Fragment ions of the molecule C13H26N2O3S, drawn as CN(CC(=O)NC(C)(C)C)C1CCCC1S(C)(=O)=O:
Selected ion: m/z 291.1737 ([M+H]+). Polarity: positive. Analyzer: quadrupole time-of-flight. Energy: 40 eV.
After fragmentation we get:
190.0902   100.0
111.1044   6.8
192.0866   6.2
96.0808   5.8
67.0545   5.5
81.0006   5.3
110.0964   4.3
82.0650   3.0
Ion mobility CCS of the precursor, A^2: 169.5
